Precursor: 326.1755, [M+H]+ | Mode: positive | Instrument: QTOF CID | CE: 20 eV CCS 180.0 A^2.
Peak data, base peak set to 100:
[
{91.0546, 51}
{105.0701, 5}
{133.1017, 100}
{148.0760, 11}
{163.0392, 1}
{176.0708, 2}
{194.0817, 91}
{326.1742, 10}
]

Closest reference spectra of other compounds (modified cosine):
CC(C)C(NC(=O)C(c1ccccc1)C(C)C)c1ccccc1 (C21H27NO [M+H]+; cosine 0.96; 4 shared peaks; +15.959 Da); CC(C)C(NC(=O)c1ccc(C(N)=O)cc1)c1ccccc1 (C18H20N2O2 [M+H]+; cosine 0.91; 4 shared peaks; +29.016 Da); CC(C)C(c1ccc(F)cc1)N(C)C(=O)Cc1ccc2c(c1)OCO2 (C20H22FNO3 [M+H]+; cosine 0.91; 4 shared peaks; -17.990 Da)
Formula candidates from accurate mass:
C20H23NO3 (+1.3 ppm), C15H24ClN5O (+4.0 ppm), C13H20FN7O2 (+6.1 ppm), C16H19N7O (+9.6 ppm); 30 CHNOPSFCl formulas within 10 ppm
Proposed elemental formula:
C20H23NO3
What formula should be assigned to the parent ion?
C20H24NO3+
Peak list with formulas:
194.0817 C10H12NO3+, 148.0760 C9H10NO+, 133.1017 C10H13+, 105.0701 C8H9+, 91.0546 C7H7+
Structure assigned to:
2-{3-[methyl(2-methyl-1-phenylpropyl)carbamoyl]phenyl}acetic acid
In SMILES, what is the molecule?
CC(C)C(c1ccccc1)N(C)C(=O)c1cccc(CC(=O)O)c1
